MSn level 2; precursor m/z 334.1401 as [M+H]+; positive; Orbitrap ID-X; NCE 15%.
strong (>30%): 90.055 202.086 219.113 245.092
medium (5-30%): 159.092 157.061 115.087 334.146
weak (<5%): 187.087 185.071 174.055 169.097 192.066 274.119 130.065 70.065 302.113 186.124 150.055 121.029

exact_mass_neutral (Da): 333.1325
Assign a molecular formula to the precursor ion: C16H20N3O5+
Q: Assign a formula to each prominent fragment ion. 219.113 C12H15N2O2+; 202.086 C12H12NO2+; 90.055 C3H8NO2+
Assignment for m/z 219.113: C12H15N2O2+
Lost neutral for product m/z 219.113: C4H5NO3
What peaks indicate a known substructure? 159.092 = tryptophan immonium; 130.065 = indolylmethyl (quinolinium)
Assigned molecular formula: C16H19N3O5
Rings/DBs: 9
Chemical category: Carboxylic acids and derivatives
Substructures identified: ester; methoxy; urea; benzene ring; indole
Propose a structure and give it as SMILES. C(=O)(NCC(=O)OC)NC(Cc1c[nH]c2ccccc12)C(=O)OC
